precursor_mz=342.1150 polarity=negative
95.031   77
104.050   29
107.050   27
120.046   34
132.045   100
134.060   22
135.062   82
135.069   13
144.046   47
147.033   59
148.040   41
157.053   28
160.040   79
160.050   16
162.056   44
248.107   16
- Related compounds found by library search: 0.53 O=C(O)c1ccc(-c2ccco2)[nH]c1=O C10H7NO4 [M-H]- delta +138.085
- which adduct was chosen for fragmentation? [M-H]-
- Neutral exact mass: 343.1220
- Best-fit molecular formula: C19H18FNO4
- Fragment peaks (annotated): 160.040 C9H6NO2-; 147.033 C8H5NO2-; 135.062 C9H8F-; 132.045 C8H6NO-; 95.031 C6H4F-
- From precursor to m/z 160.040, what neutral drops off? C10H11FO2
- Output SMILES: COc1cc(CNC(=O)C2(c3ccc(F)cc3)CC2)ccc1C(=O)O
- Instrument: Bruker timsTOF Pro 2
- Collision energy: 40 eV
- Collision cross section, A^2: 185.9
